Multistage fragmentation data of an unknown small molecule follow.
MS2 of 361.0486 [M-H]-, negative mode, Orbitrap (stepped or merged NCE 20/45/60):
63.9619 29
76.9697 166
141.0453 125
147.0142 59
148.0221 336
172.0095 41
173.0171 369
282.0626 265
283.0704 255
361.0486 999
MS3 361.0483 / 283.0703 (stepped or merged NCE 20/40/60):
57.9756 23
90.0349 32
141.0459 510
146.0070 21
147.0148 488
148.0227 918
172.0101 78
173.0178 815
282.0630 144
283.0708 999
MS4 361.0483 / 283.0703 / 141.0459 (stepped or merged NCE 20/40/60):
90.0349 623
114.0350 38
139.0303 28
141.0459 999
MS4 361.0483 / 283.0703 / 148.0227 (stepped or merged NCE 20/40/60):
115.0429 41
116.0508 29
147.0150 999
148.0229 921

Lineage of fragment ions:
C17H14FN2O2S2-, minus CH2O2S gives C16H12FN2S-
1. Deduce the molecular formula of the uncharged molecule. C17H15FN2O2S2
2. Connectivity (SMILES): CS(=O)(=O)Nc1ccc(-c2csc(Cc3ccc(F)cc3)n2)cc1
